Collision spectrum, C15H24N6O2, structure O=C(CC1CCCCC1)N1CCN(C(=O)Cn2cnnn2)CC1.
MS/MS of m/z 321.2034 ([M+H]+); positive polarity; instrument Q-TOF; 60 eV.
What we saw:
mz,intensity,formula
85.0762,999,C4H9N2+
99.0922,565,C5H11N2+
70.0654,477,C4H8N+
112.0871,446,
83.0608,245,C4H7N2+
84.0687,183,C4H8N2+
87.0923,148,C4H11N2+
97.1018,116,C7H13+
68.0504,111,C4H6N+
97.0770,88,C5H9N2+
69.0703,83,C5H9+
83.0863,76,C6H11+
Collision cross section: 174.6
